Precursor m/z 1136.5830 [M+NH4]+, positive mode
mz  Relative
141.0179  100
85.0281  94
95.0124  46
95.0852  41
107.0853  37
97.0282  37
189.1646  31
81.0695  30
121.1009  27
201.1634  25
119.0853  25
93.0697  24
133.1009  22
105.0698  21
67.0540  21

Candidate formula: C54H86O24. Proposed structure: C12(C)CCC3C(C)(C)C(OC4OC(C(=O)O)C(OC5OC(CO)C(O)C(O)C5O)C(OC5OC(CO)C(O)C(O)C5O)C4O)CCC3(C)C1CC=C1C3CC(C)(C)CCC3(C(=O)OC3OC(CO)C(O)C(O)C3O)CCC12C. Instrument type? Orbitrap ID-X. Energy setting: 60% (normalized).
